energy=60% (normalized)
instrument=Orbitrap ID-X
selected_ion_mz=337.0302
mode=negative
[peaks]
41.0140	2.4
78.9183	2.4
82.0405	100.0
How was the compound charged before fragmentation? [M-H]-. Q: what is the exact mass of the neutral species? 338.0378. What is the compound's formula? C13H15BrN4O2. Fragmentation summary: 82.0405 C3H4N3-. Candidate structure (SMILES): N(CCn1cnnc1C)C(=O)c1cc(Br)cc(OC)c1.
